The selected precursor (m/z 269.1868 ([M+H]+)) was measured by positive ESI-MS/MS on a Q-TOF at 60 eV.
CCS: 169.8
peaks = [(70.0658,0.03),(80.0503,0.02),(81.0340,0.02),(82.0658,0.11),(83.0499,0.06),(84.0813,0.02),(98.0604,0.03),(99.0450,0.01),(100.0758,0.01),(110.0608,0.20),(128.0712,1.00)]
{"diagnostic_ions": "70.0658 = pyrrolinium (proline/pyrrolidine immonium)", "formula": "C14H24N2O3", "smiles": "CC1CCCCC1NC(=O)CN1CCC(C(=O)O)C1"}
